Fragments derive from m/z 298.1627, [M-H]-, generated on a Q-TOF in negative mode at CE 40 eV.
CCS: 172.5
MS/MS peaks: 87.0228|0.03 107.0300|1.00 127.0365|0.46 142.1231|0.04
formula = C16H23F2NO2
groups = amide; alcohol; benzene ring; aryl fluoride
smiles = CCC(CC)(CCO)CNC(=O)c1cc(C)c(F)cc1F
name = N-(2,2-diethyl-4-hydroxybutyl)-2,4-difluoro-5-methylbenzamide
